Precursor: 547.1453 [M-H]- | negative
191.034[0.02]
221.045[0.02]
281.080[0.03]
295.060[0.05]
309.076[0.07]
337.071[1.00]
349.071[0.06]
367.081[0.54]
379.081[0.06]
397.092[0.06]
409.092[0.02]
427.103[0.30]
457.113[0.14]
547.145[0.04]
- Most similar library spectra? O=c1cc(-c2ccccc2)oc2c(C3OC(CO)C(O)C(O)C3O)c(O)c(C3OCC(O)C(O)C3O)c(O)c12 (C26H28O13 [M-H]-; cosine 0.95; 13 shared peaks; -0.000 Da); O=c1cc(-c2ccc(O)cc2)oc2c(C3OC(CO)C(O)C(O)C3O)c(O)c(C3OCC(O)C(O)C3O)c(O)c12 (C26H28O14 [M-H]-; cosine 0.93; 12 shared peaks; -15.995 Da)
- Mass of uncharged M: 548.1530
- Top-ranked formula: C26H28O13
- Compound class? Phenylpropanoids and polyketides > Flavonoids > Flavonoid glycosides
- From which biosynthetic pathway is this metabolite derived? Shikimates and Phenylpropanoids / Flavonoids
- Compound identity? Chrysin 6-C-glucoside 8-C-arabinoside
- Give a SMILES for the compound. O=c1cc(-c2ccccc2)oc2c(C3OCC(O)C(O)C3O)c(O)c(C3OC(CO)C(O)C(O)C3O)c(O)c12
- Which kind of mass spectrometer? Orbitrap ID-X
- Collision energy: 45% (normalized)
